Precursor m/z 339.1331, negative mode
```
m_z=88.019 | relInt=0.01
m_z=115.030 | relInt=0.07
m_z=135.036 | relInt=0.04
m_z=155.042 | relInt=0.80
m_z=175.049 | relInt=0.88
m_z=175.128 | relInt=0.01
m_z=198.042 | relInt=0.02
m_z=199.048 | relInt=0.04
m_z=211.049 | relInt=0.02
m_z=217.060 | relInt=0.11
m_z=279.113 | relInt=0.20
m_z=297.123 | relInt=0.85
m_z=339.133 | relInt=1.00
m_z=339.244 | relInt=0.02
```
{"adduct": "[M-H]-", "formula": "C17H19F3N2O2", "precursor_ion": "C17H18F3N2O2-", "neutral_losses": "C2H2O (ketene) to 297.123", "smiles": "CC(=O)Nc1ccc(C(F)(F)F)cc1NC(=O)C1CC2CCC1C2", "instrument": "Bruker timsTOF Pro 2", "collision_energy": "20/40/60 eV combined", "ccs": "178.8"}
